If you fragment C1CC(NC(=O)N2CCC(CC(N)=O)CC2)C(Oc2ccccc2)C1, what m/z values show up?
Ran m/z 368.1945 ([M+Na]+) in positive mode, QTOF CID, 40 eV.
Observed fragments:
Ion m/z:
368.1959, 165.1010, 135.0424, 218.0982, 188.0958, 217.0961, 149.0580, 123.0890, 163.0854, 125.0946, 164.0922, 190.1120, 203.0851, 217.1004, 178.0983
Rel. Int.:
100, 46, 18, 7, 4, 4, 4, 4, 4, 4, 4, 4, 4, 3, 3
Collision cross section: 180.5
